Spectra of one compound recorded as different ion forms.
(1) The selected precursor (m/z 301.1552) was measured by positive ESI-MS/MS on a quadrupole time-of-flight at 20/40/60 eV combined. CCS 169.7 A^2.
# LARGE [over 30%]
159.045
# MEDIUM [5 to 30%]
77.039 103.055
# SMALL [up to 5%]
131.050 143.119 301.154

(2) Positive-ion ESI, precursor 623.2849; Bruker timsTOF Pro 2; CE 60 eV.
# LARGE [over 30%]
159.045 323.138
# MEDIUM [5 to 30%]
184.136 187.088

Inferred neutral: 300.1479 from 301.1552 as [M+H]+; 300.1478 from 623.2849 as [2M+Na]+
{"formula": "C17H20N2O3", "fragments": "from the [2M+Na]+ precursor, 323.138 C17H20N2NaO3+, 187.088 C11H11N2O+, 159.045 C10H7O2+", "smiles": "Cc1oc2ccccc2c1C(=O)N(C)C1CCCCNC1=O"}
